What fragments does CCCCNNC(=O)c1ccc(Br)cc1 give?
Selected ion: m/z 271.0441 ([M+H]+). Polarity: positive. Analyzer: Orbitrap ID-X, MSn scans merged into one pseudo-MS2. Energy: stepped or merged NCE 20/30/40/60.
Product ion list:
41.0386:5[C3H5+] 45.0447:3[CH5N2+] 57.0698:10[C4H9+] 59.0240:29[CH3N2O+] 75.0229:6[C6H3+] 76.0307:15[C6H4+] 91.0416:11[C6H5N+] 94.0413:6 142.9491:3 169.9602:8[C6H5BrN+] 172.9598:12 182.9442:37[C7H4BrO+] 182.9554:14[C6H4BrN2+] 196.9711:4[C7H6BrN2+] 214.9817:100[C7H8BrN2O+] 271.0447:58[C11H16BrN2O+]
